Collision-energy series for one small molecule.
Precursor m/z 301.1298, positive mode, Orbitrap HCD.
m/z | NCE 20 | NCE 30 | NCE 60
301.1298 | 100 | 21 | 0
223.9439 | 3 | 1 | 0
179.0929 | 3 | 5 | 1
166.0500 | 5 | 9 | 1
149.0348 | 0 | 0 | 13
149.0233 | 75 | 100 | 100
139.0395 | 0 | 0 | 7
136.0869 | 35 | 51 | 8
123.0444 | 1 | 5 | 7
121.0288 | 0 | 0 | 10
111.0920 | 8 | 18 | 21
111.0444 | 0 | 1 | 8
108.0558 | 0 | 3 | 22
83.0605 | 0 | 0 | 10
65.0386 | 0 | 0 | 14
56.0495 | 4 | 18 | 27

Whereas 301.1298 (C15H17N4O3+) is the most intense fragment under gentle conditions, 149.0233 (C8H5O3+) prevails under harsh ones.
Adduct: [M+H]+
Fragments: 149.0348 C7H5N2O2+; 149.0233 C8H5O3+; 136.0869 C7H10N3+; 111.0920 C6H11N2+; 108.0558 C5H6N3+; 65.0386 C5H5+
Formula: C15H16N4O3
Smiles: CCn1cc(C=NNC(=O)c2ccc3c(c2)OCO3)c(C)n1
